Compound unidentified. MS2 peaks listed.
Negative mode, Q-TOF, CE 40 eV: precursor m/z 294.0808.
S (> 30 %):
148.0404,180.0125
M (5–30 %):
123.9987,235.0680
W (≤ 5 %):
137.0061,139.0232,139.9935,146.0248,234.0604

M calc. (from [M-H]-): 294.0808 + 1.0073 = 295.0881 Da
Elemental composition C14H17NO4S (+0.8 ppm, RDBE 7), picked from 38 formulas within 10 ppm.
Candidate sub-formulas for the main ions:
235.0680 C12H13NO2S-, loss of C2H3O2
180.0125 C8H6NO2S-, loss of C6H10O2
123.9987 C6H4OS-, loss of C8H12NO3
Substructure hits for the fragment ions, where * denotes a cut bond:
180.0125 *N(*)C(=O)c1ccc(S(C)=O)cc1
123.9987 *c1ccc(S(*)=O)cc1
Identified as CS(=O)c1ccc(C(=O)N2CCC(C)(C(=O)O)C2)cc1 (molecular formula C14H17NO4S).
